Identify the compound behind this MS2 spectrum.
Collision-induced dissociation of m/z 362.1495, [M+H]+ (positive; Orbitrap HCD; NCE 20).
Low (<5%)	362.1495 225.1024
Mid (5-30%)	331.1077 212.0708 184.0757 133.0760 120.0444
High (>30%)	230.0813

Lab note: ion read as [M+H]+, so M = 362.1495 - 1.0073 = 361.1422 Da.
Within 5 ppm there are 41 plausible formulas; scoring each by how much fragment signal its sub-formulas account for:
C11H17F2N9O3 -0.1 ppm, 100%
C21H19N3O3 -1.2 ppm, 100%
C18H20FN3O4 -4.3 ppm, 95%
Candidate C21H19N3O3 preferred (-1.2 ppm, RDBE 14); candidates such as C11H17F2N9O3 achieve the same coverage only with more heteroatom kinds.
Breaking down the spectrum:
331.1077 C20H15N2O3+, loss of methylamine (CH5N)
212.0708 C13H10NO2+, loss of C8H10N2O
184.0757 C12H10NO+, loss of C9H10N2O2
133.0760 C8H9N2+, loss of C13H11NO3
120.0444 C7H6NO+, loss of C14H14N2O2
Substructure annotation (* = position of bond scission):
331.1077 *C(=O)c1cccc(NC(=O)c2nc(-c3ccccc3)oc2C2CC2)c1
212.0708 *C(=O)c1nc(-c2ccccc2)oc1C1CC1
184.0757 *c1nc(-c2ccccc2)oc1C1CC1
This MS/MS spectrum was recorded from CNC(=O)c1cccc(NC(=O)c2nc(-c3ccccc3)oc2C2CC2)c1, which has the formula C21H19N3O3.
Caveat: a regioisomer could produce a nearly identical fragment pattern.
